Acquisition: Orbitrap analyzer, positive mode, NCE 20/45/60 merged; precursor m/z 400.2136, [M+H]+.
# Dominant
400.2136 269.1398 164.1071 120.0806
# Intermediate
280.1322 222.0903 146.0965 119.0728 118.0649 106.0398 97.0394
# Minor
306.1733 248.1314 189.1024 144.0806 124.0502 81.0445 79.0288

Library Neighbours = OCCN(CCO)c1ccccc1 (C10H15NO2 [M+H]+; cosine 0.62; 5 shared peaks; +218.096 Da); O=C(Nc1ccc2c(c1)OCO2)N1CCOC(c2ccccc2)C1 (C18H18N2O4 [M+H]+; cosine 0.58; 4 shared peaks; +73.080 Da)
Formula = C24H25N5O
Fragments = 280.1322 C16H16N4O+, 164.1071 C10H14NO+, 146.0965 C10H12N+, 120.0806 C8H10N+, 119.0728 C8H9N+, 118.0649 C8H8N+
Smiles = c1(C)cc(C)cc(Nc2c(-c3ccc(N4CCOCC4)cc3)nc3cnccn23)c1
Name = N-(3,5-DIMETHYLPHENYL)-2-[4-(MORPHOLIN-4-YL)PHENYL]IMIDAZO[1,2-A]PYRAZIN-3-AMINE
